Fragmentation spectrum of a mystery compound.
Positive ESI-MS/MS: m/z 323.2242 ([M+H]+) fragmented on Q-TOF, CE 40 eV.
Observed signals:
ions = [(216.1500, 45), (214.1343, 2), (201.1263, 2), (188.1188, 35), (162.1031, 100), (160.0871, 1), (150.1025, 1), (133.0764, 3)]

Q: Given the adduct [M+H]+, what is the neutral mass? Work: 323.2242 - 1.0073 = 322.2169 Da.
The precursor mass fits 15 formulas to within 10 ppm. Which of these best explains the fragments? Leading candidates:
C17H27FN4O +0.1 ppm, 99%
C20H26N4 +3.7 ppm, 100%
C10H24F2N10 +4.9 ppm, 44%
C17H30N4S -6.8 ppm, 99%
Tied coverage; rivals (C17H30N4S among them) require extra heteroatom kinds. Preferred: C20H26N4, +3.7 ppm, RDBE 10.
Peak-by-peak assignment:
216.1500 C13H18N3+, loss of C7H9N
188.1188 C11H14N3+, loss of C9H13N
162.1031 C9H12N3+, loss of C11H15N
133.0764 C8H9N2+, loss of C12H18N2
Cleaved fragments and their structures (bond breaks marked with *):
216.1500 *C1CCN(c2ncc3c(n2)CCCC3)CC1
133.0764 *c1ncc2c(n1)CCCC2
Formula C20H26N4 - structure CN(c1ccccc1)C1CCN(c2ncc3c(n2)CCCC3)CC1.
